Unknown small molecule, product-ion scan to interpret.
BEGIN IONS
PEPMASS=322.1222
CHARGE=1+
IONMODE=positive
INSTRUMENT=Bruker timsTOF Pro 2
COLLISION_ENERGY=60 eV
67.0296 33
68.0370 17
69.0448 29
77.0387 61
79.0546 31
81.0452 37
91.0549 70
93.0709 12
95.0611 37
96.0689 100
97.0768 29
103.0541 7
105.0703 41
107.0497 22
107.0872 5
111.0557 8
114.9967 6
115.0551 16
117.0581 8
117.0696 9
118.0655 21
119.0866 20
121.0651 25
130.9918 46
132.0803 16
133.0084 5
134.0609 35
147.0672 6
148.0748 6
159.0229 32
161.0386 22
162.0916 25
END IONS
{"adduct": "[M+H]+", "neutral_mass": "321.1147", "precursor_ion": "C15H20N3O3S+", "fragments": "130.9918 C3H3N2O2S+; 105.0703 C8H9+; 96.0689 C5H8N2+; 91.0549 C7H7+; 77.0387 C6H5+", "diagnostic_ions": "91.0549 = benzyl/tropylium; 77.0387 = phenyl", "formula": "C15H19N3O3S", "rdbe": "8", "groups": "sulfonamide, benzene ring, pyrazole", "smiles": "CCn1cc(S(=O)(=O)N2CCOc3ccc(C)cc3C2)cn1"}
